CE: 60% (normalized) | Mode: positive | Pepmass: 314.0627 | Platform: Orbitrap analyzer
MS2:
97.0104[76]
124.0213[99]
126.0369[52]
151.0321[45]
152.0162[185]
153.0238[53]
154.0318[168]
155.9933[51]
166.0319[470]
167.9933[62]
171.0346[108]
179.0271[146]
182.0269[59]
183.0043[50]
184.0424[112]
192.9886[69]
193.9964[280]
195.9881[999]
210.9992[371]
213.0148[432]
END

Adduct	[M+H]+
Formula	C12H15N3O3S2
Smiles	CCOC(=O)CSc1nc2sc(C)c(C)c2c(=O)n1N
Name	ethyl [(3-amino-5,6-dimethyl-4-oxo-3,4-dihydrothieno[2,3-d]pyrimidin-2-yl)sulfanyl]acetate
